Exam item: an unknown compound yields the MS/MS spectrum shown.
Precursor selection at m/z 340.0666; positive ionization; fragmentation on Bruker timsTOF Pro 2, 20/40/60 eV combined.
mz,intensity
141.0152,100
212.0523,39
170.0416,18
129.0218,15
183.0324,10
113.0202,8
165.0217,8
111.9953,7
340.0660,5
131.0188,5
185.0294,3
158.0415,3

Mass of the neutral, [M+H]+ basis: 340.0666 - 1.0073 = 339.0593 Da
95 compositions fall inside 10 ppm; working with C15H12ClF2N3O2 (+2.1 ppm; RDBE 10).
Taking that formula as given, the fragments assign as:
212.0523 C10H8F2NO2+, loss of C5H5ClN2
183.0324 C8H8ClN2O+, loss of C7H5F2NO
170.0416 C8H6F2NO+, loss of C7H7ClN2O
165.0217 C8H6ClN2+, loss of C7H7F2NO2
141.0152 C7H3F2O+, loss of C8H10ClN3O
129.0218 C5H6ClN2+, loss of C10H7F2NO2
113.0202 C6H3F2+, loss of C9H10ClN3O2
Answer: C15H12ClF2N3O2, O=C(CCNC(=O)c1ccc(F)cc1F)Nc1ccc(Cl)cn1
